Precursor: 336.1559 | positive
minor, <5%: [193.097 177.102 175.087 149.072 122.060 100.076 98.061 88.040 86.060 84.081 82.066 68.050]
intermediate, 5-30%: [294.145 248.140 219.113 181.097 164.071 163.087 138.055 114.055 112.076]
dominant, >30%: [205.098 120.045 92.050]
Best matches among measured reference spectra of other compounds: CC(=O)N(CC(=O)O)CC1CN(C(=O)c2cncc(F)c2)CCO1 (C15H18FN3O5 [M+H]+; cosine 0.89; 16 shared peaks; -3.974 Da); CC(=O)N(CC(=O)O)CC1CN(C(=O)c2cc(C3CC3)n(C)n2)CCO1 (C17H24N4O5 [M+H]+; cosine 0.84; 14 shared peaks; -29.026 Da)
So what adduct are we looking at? [M+H]+
So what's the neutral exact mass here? 335.1481
Possible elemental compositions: C16H21N3O5 (+1.5 ppm), C14H23F2N3O2S (+2.1 ppm), C14H26NO6P (-3.4 ppm), C8H24Cl2FN9 (-8.8 ppm), C11H19F2N7O3 (-9.3 ppm); 43 CHNOPSFCl formulas within 10 ppm
Candidate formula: C16H21N3O5
Assigned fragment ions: 294.145 C14H20N3O4+, 205.098 C11H13N2O2+, 181.097 C9H13N2O2+, 164.071 C9H10NO2+, 138.055 C7H8NO2+, 120.045 C7H6NO+, 114.055 C5H8NO2+, 92.050 C6H6N+
Neutral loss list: C2H2O (ketene) to 294.145
What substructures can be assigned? carboxylic acid, amide, pyridine, morpholine
Candidate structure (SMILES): C(C1CN(C(=O)c2cncc(C)c2)CCO1)N(CC(=O)O)C(C)=O
Instrument: Bruker timsTOF Pro 2
Which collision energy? 40 eV
Collision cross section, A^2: 174.6
